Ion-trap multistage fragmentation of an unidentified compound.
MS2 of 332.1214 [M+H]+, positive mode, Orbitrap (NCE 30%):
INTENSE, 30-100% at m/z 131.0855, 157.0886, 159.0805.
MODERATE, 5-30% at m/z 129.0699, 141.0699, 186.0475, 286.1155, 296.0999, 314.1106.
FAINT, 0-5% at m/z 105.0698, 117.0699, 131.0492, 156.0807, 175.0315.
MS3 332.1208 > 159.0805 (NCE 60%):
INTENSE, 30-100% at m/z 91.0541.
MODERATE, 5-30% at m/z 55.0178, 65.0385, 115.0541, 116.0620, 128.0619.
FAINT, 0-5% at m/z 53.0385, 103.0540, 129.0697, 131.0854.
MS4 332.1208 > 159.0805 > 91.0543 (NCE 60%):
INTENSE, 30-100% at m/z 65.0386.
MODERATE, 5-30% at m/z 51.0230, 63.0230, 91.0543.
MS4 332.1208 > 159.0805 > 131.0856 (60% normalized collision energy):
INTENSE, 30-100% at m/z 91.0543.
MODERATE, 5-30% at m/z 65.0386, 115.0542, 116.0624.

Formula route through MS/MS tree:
C17H16F2N3O2+ -(C6H5F2N3O)-> C11H11O+ -(C4H4O)-> C7H7+
C17H16F2N3O2+ -(C6H5F2N3O)-> C11H11O+ -(CO)-> C10H11+
{"formula": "C17H15F2N3O2", "smiles": "O=C(c1cc(C(F)F)ncn1)N1CCC2(C1)OCc1ccccc12"}
